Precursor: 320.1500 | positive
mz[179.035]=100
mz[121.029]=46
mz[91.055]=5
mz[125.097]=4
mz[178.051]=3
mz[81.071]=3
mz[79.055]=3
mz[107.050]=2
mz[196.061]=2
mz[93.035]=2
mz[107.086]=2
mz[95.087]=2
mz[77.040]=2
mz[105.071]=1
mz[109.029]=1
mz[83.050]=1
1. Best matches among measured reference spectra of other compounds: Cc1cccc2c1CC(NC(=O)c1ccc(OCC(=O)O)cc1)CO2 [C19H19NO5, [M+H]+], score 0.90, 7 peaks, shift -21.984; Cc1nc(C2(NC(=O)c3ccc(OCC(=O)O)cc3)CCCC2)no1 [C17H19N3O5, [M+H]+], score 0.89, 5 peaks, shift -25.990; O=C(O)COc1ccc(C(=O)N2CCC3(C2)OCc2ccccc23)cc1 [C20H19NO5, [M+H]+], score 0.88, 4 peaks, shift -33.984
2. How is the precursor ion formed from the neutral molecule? [M+H]+
3. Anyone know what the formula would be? C17H21NO5
4. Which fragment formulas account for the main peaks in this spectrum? 179.035 C9H7O4+; 121.029 C7H5O2+; 91.055 C7H7+
5. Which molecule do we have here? 2-{4-[(2-cyclopropyl-3-methyloxolan-3-yl)carbamoyl]phenoxy}acetic acid
6. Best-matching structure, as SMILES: C1CC1C1OCCC1(C)NC(=O)c1ccc(OCC(=O)O)cc1
7. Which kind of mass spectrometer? Bruker timsTOF Pro 2
8. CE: 40 eV
9. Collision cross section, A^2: 179.8
